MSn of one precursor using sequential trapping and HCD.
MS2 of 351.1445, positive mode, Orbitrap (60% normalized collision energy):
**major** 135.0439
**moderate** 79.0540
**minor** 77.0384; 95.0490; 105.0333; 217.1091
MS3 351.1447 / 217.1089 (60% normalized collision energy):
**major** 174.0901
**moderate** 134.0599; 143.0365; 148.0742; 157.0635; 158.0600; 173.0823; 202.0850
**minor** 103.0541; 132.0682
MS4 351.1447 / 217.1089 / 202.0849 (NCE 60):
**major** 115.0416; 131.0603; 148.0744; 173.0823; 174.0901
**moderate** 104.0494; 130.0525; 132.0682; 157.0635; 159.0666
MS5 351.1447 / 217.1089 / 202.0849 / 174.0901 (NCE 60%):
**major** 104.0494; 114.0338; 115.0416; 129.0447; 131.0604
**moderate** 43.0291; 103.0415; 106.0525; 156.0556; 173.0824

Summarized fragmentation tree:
C19H19N4O3+, minus C8H6O2 gives C11H13N4O+, minus CH3 gives C10H10N4O+, minus CO gives C9H10N4+
Q: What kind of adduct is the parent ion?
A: [M+H]+
Q: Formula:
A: C19H18N4O3
Q: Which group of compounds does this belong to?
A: Pyrimidines and pyrimidine derivatives
Q: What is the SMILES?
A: COc1cccc(-c2cc(NCc3ccc4c(c3)OCO4)nc(N)n2)c1
